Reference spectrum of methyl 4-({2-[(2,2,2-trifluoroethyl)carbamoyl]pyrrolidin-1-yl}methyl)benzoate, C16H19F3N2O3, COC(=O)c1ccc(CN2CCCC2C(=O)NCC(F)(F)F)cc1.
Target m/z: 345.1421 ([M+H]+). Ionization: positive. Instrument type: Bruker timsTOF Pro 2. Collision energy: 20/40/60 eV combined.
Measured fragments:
[77.0389] 5
[90.0466] 4
[91.0544] 6
[118.0418] 5
[121.0653] 83
[149.0601] 100
[195.0743] 2
[218.1180] 48
[345.1425] 65
